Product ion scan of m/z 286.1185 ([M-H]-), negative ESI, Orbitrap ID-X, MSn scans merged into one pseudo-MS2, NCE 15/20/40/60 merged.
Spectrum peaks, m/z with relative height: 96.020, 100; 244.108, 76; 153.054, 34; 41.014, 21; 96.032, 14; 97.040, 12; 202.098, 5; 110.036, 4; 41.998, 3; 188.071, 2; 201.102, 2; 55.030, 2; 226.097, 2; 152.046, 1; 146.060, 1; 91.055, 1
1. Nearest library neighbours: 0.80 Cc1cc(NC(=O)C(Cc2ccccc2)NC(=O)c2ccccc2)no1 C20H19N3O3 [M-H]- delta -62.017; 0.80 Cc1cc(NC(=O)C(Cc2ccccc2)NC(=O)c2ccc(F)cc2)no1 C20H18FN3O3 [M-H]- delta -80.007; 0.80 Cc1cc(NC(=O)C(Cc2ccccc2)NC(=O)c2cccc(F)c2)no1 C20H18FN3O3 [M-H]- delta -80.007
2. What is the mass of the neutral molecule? 287.1270
3. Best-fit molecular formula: C15H17N3O3
4. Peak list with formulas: 244.108 C13H14N3O2-; 153.054 C6H7N3O2-; 96.032 C4H4N2O-
5. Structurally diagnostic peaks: 41.998 = cyanate
6. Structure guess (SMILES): CC(=O)NC(Cc1ccccc1)C(=O)Nc1cc(C)on1
